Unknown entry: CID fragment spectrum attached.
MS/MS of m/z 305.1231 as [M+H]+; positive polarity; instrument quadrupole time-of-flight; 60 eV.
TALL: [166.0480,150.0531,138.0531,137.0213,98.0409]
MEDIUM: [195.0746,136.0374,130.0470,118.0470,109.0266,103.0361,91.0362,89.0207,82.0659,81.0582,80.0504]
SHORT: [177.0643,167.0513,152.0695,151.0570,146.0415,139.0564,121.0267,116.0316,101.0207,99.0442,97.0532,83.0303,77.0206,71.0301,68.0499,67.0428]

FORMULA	C12H15F3N4O2
SMILES	C(c1noc(C2CC2)n1)N1CC(C(N)=O)C(C(F)(F)F)C1
